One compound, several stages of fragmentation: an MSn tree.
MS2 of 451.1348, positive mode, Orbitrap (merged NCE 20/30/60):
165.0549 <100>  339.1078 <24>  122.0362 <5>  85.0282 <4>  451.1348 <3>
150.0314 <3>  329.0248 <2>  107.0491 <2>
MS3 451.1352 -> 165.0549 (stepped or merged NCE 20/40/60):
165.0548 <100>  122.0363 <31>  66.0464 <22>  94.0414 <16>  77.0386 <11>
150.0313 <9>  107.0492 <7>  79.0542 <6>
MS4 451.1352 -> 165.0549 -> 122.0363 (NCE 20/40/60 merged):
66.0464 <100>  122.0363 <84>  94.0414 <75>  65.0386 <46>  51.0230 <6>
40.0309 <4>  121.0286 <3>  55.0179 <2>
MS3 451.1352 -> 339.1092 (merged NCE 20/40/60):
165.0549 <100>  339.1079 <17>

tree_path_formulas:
C20H23N2O10+ -(C11H14N2O7)-> C9H9O3+ -(C2H3O)-> C7H6O2+
C20H23N2O10+ -(C4H4N2O2)-> C16H19O8+
1. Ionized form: [M+H]+
2. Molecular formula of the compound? C20H22N2O10
3. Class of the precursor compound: Pyrimidine nucleosides
4. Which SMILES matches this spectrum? COc1cc(O)cc(C)c1C(=O)OC1C(CO)OC(n2ccc(=O)[nH]c2=O)C1OC(C)=O
5. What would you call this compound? kipukasin B
